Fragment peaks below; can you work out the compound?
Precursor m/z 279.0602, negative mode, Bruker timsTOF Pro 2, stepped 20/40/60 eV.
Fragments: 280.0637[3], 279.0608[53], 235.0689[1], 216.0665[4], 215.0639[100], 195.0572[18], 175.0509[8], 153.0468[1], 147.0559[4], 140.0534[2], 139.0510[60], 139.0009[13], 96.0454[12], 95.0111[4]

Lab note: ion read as [M-H]-, so M = 279.0602 + 1.0073 = 280.0675 Da.
formula_candidates=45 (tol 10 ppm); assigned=C10H11F3N2O4; error=+1.4 ppm; rdbe=5
Fragment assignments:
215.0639 C9H9F2N2O2-, loss of CHFO2
195.0572 C9H8FN2O2-, loss of CH2F2O2
175.0509 C9H7N2O2-, loss of CH3F3O2
147.0559 C8H7N2O-, loss of C2H3F3O3
139.0510 C6H7N2O2-, loss of C4H3F3O2
139.0009 C4H2F3O2-, loss of C6H8N2O2
96.0454 C5H6NO-, loss of C5H4F3NO3
These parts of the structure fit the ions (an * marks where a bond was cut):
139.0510 *NC(=O)c1oc(C)nc1C
139.0009 *C(CC(=O)O)C(F)(F)F
96.0454 *c1oc(C)nc1C
Conclusion: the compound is Cc1nc(C)c(C(=O)NC(CC(=O)O)C(F)(F)F)o1, formula C10H11F3N2O4.
